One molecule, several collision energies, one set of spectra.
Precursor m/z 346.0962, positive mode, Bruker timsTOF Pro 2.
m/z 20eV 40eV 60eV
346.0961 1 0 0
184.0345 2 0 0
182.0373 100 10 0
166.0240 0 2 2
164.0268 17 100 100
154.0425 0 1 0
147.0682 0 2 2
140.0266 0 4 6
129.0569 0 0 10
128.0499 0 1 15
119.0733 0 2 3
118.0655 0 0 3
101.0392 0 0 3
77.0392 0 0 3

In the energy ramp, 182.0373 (C9H9ClNO+) starts as the base peak and 164.0268 (C9H7ClN+) ends as it.
{"adduct": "[M+H]+", "fragments": "182.0373 C9H9ClNO+, 164.0268 C9H7ClN+, 128.0499 C9H6N+", "formula": "C17H16ClN3O3", "smiles": "CCNc1ccc(Cl)cc1C(=O)Nc1ccc2c(c1)OCC(=O)N2"}
